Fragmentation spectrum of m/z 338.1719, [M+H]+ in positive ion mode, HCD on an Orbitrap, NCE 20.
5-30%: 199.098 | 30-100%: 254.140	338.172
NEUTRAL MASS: 337.1651
FORMULA: C17H19N7O
GROUPS: tertiary amine, pyridine, piperazine
SMILES: n1oc(CN2CCN(c3ccc(-c4ccccn4)nn3)CC2)nc1C
